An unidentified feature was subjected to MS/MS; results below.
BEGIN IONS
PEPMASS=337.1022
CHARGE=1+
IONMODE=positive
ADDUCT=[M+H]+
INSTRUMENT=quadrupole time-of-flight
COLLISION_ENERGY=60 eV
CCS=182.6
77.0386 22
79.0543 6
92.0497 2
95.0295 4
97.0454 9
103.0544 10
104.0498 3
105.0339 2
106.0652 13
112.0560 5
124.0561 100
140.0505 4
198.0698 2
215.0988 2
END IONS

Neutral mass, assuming [M+H]+: 337.1022 - 1.0073 = 336.0949 Da.
93 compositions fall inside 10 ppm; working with C16H17FN2O3S (+1.6 ppm; RDBE 9).
What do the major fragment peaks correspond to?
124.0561 C7H7FN+, loss of C9H11NO3S
112.0560 C6H7FN+, loss of C10H11NO3S
106.0652 C7H8N+, loss of C9H10FNO3S
104.0498 C7H6N+, loss of C9H12FNO3S
97.0454 C6H6F+, loss of C10H12N2O3S
95.0295 C6H4F+, loss of C10H14N2O3S
77.0386 C6H5+, loss of C10H13FN2O3S; phenyl
Substructures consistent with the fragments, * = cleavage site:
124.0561 *Nc1ccc(C)c(F)c1
112.0560 *Nc1ccc(*)c(F)c1
97.0454 *c1ccc(*)c(F)c1
95.0295 *c1ccc(*)c(F)c1
Output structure CC(=O)Nc1cc(S(=O)(=O)Nc2ccc(C)c(F)c2)ccc1C, formula C16H17FN2O3S.
